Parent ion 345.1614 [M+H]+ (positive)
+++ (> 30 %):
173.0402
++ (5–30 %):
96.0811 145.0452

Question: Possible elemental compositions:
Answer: C20H25O3P (0.0 ppm), C13H29ClN2O4S (+1.4 ppm), C19H21FN2O3 (+1.5 ppm), C19H21F5 (-6.4 ppm), C13H26ClFN2O5 (+7.8 ppm); 63 CHNOPSFCl formulas within 10 ppm
Question: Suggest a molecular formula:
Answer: C19H21FN2O3
Question: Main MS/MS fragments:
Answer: 173.0402 C11H6FO+, 145.0452 C10H6F+, 96.0811 C6H10N+
Question: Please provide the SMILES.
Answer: c1ccc2c(C(=O)N3CCCC(O)(CC(=O)NC)C3)ccc(F)c2c1
Question: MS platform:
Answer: Bruker timsTOF Pro 2
Question: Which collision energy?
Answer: 40 eV
Question: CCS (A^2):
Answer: 178.8
